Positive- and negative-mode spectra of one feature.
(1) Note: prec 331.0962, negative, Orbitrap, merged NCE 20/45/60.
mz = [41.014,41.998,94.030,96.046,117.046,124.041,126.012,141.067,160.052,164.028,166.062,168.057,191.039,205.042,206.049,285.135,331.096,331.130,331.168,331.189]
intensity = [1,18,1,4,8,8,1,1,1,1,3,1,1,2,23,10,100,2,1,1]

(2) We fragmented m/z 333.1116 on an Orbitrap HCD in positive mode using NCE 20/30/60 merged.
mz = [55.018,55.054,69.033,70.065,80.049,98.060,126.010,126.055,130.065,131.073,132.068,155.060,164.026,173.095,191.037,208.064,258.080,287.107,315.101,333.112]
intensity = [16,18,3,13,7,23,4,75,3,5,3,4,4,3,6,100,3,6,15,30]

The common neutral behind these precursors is 332.1035 from 331.0962 as [M-H]-, 332.1043 from 333.1116 as [M+H]+.
What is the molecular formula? C16H17ClN4O2. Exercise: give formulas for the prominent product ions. from the [M-H]- precursor, 206.049 C10H9ClN3-; 124.041 C6H6NO2-; 96.046 C5H6NO-; 41.998 CNO-. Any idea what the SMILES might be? c1cc(Cl)ccc1-n1cc(C)c(NC(=O)C2CCNC(=O)C2)n1.
